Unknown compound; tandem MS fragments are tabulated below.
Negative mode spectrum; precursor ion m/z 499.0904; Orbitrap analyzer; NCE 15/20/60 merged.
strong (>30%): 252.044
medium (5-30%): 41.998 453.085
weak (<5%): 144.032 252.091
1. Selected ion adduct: [M+HCOO]-
2. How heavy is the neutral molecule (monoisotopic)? 454.0923
3. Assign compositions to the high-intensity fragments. 453.085 C19H16F3N4O4S-; 41.998 CNO-
4. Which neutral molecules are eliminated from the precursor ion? CH2O2 (formic acid from the adduct) to 453.085
5. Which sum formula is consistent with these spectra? C19H17F3N4O4S
6. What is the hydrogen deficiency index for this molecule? 12
7. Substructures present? amide, sulfonamide, benzene ring, trifluoromethyl
8. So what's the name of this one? 5-[4-(DIMETHYLSULFAMOYL)PHENYL]-N-{[4-(TRIFLUOROMETHYL)PHENYL]METHYL}-1,3,4-OXADIAZOLE-2-CARBOXAMIDE
9. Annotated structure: CN(C)S(=O)(=O)c1ccc(-c2nnc(C(=O)NCc3ccc(C(F)(F)F)cc3)o2)cc1
